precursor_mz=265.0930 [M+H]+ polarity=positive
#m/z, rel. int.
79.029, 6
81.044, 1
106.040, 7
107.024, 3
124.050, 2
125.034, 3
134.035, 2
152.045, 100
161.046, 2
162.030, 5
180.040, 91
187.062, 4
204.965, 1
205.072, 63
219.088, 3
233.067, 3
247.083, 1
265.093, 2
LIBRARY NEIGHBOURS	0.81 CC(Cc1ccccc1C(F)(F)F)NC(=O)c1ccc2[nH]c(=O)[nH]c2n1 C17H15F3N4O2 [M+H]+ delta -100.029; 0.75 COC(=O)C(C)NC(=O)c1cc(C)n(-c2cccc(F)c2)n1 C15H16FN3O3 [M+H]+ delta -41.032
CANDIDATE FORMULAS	C11H12N4O4 (-0.5 ppm), C13H19Cl2F (+3.6 ppm), C6H15F3N4O2S (-4.0 ppm), C8H13FN4O5 (-4.8 ppm); 12 CHNOPSFCl formulas within 5 ppm
FORMULA	C11H12N4O4
FRAGMENTS	219.088 C10H11N4O2+, 205.072 C9H9N4O2+, 187.062 C9H7N4O+, 162.030 C7H4N3O2+, 106.040 C5H4N3+
SMILES	COC(=O)C(C)NC(=O)c1ccc2[nH]c(=O)[nH]c2n1
INSTRUMENT	Orbitrap ID-X
COLLISION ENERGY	NCE 20/30/60 merged
